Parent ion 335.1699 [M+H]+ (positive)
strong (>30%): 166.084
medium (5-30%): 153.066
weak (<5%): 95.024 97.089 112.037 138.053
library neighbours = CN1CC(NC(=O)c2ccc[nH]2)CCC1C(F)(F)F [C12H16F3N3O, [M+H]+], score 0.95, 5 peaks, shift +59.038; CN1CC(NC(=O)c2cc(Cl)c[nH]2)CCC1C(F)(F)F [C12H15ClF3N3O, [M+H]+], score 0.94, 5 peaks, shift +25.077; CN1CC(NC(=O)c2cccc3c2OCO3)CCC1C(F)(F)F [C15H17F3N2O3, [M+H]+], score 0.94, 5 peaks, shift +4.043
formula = C14H21F3N4O2
fragments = 166.084 C7H11F3N+, 153.066 C7H9N2O2+, 138.053 C5H7F3N+, 112.037 C3H5F3N+
groups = amide, methoxy, tertiary amine, piperidine, pyrazole, trifluoromethyl
smiles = COCCn1ccc(C(=O)NC2CCC(C(F)(F)F)N(C)C2)n1
instrument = Bruker timsTOF Pro 2
collision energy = 40 eV
ccs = 174.9
